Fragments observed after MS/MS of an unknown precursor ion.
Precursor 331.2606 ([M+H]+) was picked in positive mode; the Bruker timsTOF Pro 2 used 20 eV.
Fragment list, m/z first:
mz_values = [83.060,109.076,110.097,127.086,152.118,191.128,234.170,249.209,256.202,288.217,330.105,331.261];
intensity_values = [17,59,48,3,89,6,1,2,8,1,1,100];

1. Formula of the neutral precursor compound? C18H30N6
2. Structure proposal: C(c1cnn(CC)c1)N(C)CC1CCCN(C)C1c1cncn1C
